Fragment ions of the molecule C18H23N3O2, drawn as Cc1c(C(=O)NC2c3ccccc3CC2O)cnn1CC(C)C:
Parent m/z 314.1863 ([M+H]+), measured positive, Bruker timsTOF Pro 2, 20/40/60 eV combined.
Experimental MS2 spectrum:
{314.187, 100} [C18H24N3O2+]
{109.040, 33} [C5H5N2O+]
{133.066, 27} [C9H9O+]
{258.123, 17} [C14H16N3O2+]
{126.067, 15} [C5H8N3O+]
{165.103, 13} [C9H13N2O+]
{105.071, 11} [C8H9+]
{83.061, 8} [C4H7N2+]
{182.129, 6} [C9H16N3O+]
{115.055, 5} [C9H7+]
{132.082, 5} [C9H10N+]
{79.054, 3} [C6H7+]
{91.055, 3} [C7H7+]
{103.055, 3} [C8H7+]
{77.039, 3} [C6H5+]
{139.123, 2} [C8H15N2+]
Collision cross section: 184.4
